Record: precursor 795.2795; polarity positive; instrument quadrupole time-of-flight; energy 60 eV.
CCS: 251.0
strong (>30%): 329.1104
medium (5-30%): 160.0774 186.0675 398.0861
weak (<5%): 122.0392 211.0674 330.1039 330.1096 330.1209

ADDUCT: [2M+H]+
NEUTRAL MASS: 397.1350
FORMULA: C20H17F2N5O2
PRECURSOR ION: C40H35F4N10O4+
FRAGMENTS: 122.0392 C7H5FN+
GROUPS: amide; lactam; benzene ring; aryl fluoride
SMILES: c1ncn(Cc2ccccc2C(=O)NC2CCN(c3c(F)cccc3F)C2=O)n1
NAME: N-[1-(2,6-difluorophenyl)-2-oxopyrrolidin-3-yl]-2-[(1H-1,2,4-triazol-1-yl)methyl]benzamide
